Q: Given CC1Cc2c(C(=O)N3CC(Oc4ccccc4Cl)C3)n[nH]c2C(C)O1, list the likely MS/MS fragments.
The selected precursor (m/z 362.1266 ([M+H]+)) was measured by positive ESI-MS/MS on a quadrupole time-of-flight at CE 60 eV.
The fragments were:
```text
67.019:3 "C4H3O+"
77.040:9 "C6H5+"
80.051:4
103.055:2 "C8H7+"
135.056:100 "C7H7N2O+"
179.082:20 "C9H11N2O2+"
```
